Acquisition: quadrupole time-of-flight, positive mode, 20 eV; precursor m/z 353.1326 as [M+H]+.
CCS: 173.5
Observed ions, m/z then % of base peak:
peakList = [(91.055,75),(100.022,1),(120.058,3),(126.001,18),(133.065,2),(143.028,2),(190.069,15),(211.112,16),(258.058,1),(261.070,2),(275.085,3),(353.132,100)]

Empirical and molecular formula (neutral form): C20H20N2O2S
Can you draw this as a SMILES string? C(Cc1ccc(OCc2ccccc2)cc1)NC(=O)c1scnc1C
